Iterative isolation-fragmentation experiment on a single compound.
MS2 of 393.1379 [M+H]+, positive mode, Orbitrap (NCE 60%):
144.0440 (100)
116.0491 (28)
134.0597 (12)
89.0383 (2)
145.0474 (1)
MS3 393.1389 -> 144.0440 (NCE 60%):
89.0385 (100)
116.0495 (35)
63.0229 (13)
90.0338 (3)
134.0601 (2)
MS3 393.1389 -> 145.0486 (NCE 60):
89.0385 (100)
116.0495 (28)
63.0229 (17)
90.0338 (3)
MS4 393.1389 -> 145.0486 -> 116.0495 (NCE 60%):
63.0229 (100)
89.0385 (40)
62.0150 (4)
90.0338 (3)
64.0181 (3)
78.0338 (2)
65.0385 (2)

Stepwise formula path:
C21H21N4O2S+ -(C12H15N3OS)-> C9H6NO+
Suggest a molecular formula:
C21H20N4O2S
What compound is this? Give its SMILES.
O=C(c1cc2ccccn2c1)N1CCCC(Cc2nc(-c3ccsc3)no2)C1
